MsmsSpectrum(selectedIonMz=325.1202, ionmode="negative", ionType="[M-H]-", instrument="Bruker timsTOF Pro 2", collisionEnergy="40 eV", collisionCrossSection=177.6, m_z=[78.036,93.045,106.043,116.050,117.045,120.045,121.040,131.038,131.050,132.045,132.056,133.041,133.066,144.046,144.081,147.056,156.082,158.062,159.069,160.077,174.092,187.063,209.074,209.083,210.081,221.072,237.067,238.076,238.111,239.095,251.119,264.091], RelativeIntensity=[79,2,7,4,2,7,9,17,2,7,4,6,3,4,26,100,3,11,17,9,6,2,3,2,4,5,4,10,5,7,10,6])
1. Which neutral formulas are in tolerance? C15H25ClF2OS (-2.4 ppm), C18H18N2O4 (+2.5 ppm), C18H18F4O (-5.8 ppm), C9H17F3N8S (+7.9 ppm), C12H23ClN2O6 (+9.2 ppm); 55 CHNOPSFCl formulas within 10 ppm
2. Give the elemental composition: C18H18N2O4
3. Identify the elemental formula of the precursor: C18H17N2O4-
4. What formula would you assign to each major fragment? 158.062 C10H8NO-; 147.056 C8H7N2O-; 144.081 C10H10N-; 131.038 C8H5NO-; 78.036 C5H4N-
5. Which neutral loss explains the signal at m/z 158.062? C8H9NO3
6. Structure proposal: COc1ccc2c(c1)N(C(=O)c1ccnc(C(=O)O)c1)CCCC2
7. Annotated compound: 4-(8-methoxy-2,3,4,5-tetrahydro-1H-1-benzazepine-1-carbonyl)pyridine-2-carboxylic acid
